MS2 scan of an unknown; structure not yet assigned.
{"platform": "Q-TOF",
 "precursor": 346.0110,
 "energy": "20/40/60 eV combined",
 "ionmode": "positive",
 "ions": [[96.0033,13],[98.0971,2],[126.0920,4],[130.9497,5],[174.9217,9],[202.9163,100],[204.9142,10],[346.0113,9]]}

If [M+H]+ is correct, the neutral compound is 346.0110 - 1.0073 = 345.0037 Da.
The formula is C13H16BrNO3S (+0.9 ppm, RDBE 6).
Peak-by-peak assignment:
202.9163 C6H4BrOS+, loss of C7H13NO2
174.9217 C5H4BrS+, loss of C8H13NO3
126.0920 C7H12NO+, loss of C6H5BrO2S
96.0033 C5H4S+, loss of C8H13BrNO3
Explained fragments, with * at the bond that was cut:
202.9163 *C(=O)c1cc(C)sc1Br
174.9217 *c1cc(C)sc1Br
96.0033 *c1cc(C)sc1*
The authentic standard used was 1-(2-bromo-5-methylthiophene-3-carbonyl)-6-methylpiperidine-3-carboxylic acid, C13H16BrNO3S, SMILES Cc1cc(C(=O)N2CC(C(=O)O)CCC2C)c(Br)s1.
